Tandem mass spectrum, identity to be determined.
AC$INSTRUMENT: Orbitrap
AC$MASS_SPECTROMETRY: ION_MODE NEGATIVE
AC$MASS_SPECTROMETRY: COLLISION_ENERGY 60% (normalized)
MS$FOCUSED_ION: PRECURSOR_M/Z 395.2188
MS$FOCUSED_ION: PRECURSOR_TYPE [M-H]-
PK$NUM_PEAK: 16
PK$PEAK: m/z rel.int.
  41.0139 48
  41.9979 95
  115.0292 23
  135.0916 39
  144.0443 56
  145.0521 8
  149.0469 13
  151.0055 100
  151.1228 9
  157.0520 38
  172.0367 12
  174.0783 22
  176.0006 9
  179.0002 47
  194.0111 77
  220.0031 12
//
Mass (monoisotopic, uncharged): 396.2274
Molecular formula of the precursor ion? C21H27N6O2-
Peak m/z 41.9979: CNO-
Assign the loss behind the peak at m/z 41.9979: C20H27N5O
What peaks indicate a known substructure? 41.9979 = cyanate
Molecular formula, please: C21H28N6O2
Identify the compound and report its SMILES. COc1ccc2[nH]cc(CCNC(=O)CC3(Cn4cnnn4)CCCCC3)c2c1
